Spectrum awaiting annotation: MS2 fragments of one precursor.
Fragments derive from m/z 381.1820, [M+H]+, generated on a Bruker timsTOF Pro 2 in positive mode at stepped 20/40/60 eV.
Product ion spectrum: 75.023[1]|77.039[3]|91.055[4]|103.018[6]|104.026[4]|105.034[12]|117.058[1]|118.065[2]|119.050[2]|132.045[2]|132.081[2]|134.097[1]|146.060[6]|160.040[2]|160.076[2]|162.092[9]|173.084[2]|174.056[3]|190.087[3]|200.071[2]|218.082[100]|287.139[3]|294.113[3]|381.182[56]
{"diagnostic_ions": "105.034 = benzoyl; 77.039 = phenyl", "formula": "C22H24N2O4", "rdbe": "12", "groups": "amide, benzene ring, morpholine, pyrrolidine", "smiles": "O=C(c1ccc(C(=O)N2CCC(Oc3ccccc3)C2)cc1)N1CCOCC1"}
